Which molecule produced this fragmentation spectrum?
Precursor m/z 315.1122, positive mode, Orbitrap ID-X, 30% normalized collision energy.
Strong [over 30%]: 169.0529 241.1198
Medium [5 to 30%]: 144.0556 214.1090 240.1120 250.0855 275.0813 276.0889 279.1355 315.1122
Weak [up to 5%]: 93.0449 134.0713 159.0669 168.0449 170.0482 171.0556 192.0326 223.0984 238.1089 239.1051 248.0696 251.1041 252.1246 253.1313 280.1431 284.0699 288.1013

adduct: [M+H]+
formula: C15H15ClN6
name: Pyraclonil
smiles: c1(-n2ncc(C#N)c2N(C)CC#C)nn2c(c1Cl)CCCC2
